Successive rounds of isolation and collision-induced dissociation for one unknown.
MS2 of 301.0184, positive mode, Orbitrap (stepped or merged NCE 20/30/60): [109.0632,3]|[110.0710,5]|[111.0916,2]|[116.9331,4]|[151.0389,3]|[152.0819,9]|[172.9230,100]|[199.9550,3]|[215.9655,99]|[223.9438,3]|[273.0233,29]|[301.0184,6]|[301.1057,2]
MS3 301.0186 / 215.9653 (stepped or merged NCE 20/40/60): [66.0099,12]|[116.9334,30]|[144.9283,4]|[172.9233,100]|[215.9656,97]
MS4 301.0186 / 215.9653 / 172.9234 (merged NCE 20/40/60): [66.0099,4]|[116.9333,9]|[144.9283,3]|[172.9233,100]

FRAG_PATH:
C11H14BrN2O3+, minus C4H7NO gives C7H7BrNO2+, minus C2H5N gives C5H2BrO2+
ADDUCT: [M+H]+
FORMULA: C11H13BrN2O3
SMILES: CCC1C(=O)NCCN1C(=O)c1ccc(Br)o1
